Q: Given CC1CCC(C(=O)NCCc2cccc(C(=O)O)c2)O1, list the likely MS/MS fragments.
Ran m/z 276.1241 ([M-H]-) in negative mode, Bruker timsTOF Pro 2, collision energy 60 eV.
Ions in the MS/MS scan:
S [over 30%] at m/z 81.034, 94.028, 91.053, 72.009, 83.049.
M [5 to 30%] at m/z 118.066, 119.049.
Ion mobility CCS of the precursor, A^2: 186.9
